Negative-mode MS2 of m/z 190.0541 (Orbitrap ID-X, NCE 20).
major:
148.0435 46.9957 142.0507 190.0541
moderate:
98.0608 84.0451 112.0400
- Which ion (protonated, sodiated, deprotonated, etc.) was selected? [M-H]-
- Exact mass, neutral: 191.0616
- What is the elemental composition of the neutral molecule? C7H13NO3S
- Which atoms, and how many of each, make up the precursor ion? C7H12NO3S-
- List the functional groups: carboxylic acid; amide; thioether
- What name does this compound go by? N-Acetyl-L-methionine
- Annotated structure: OC(=O)C(CCSC)NC(C)=O
